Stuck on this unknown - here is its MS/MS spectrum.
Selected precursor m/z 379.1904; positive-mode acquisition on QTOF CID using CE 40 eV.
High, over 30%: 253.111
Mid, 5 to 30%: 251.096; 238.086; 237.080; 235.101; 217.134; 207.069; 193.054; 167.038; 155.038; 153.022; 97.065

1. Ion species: [M+H]+
2. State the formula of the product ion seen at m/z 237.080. C12H14ClN2O+
3. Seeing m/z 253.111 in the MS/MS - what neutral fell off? C6H10N2O
4. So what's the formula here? C19H27ClN4O2
5. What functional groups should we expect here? alcohol, aniline nitrogen, benzene ring, piperidine, aryl chloride
6. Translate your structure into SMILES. CC(C)Cc1noc(CNc2cc(Cl)ccc2N2CCC(CO)CC2)n1
7. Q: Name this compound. {1-[4-chloro-2-({[3-(2-methylpropyl)-1,2,4-oxadiazol-5-yl]methyl}amino)phenyl]piperidin-4-yl}methanol
